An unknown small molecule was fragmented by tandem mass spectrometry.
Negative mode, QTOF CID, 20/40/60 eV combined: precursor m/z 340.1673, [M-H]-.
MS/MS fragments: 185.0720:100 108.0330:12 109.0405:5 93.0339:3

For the [M-H]- case the neutral comes to 340.1673 + 1.0073 = 341.1746 Da.
Accurate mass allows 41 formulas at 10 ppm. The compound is C19H23N3O3 (+1.9 ppm, 10 rings plus double bonds).
Going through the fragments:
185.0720 C11H9N2O-, loss of C8H13NO2
109.0405 C5H5N2O-, loss of C14H17NO2
108.0330 C5H4N2O-, loss of C14H18NO2
Structural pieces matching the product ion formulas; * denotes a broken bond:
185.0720 *Nc1cnccc1Oc1ccccc1
109.0405 *Nc1cnccc1O*
108.0330 *Nc1cnccc1O*
Our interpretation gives 3,3-dimethyl-N-{[(4-phenoxypyridin-3-yl)carbamoyl]methyl}butanamide (C19H23N3O3): CC(C)(C)CC(=O)NCC(=O)Nc1cnccc1Oc1ccccc1
